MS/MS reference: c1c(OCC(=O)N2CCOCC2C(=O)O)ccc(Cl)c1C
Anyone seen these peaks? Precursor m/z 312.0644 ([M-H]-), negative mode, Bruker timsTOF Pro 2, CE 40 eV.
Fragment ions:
199.016:6
141.011:100 C7H6ClO-
CCS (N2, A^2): 171.5
